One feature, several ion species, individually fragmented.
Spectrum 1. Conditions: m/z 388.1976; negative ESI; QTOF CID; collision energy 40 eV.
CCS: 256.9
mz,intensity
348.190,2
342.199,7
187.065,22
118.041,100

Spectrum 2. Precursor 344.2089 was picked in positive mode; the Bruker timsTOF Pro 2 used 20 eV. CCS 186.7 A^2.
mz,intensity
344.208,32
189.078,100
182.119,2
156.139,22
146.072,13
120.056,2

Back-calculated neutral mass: 343.1994 from 388.1976 as [M+HCOO]-; 343.2016 from 344.2089 as [M+H]+.
Q: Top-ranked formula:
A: C18H25N5O2
Q: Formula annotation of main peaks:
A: from the [M+H]+ precursor, 189.078 C9H9N4O+, 156.139 C9H18NO+, 146.072 C8H8N3+
Q: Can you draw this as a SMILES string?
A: CC(NC(=O)N1CCC(C2CCOCC2)C1)c1nnc2ccccn12
